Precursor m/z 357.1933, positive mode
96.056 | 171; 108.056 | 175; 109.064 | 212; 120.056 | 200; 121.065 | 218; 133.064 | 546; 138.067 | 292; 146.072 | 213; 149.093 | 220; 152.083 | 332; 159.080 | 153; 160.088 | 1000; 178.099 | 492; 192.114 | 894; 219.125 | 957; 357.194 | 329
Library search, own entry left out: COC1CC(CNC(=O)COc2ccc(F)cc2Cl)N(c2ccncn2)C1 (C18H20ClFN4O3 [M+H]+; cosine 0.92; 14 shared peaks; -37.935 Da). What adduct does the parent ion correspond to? [M+H]+. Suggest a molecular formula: C19H24N4O3. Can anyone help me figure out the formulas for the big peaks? 219.125 C11H15N4O+; 192.114 C10H14N3O+; 178.099 C9H12N3O+; 160.088 C9H10N3+; 133.064 C9H9O+. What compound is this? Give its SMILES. COC1CC(CNC(=O)COc2ccccc2C)N(c2ccncn2)C1. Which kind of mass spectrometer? Bruker timsTOF Pro 2. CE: 40 eV. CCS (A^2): 179.3.
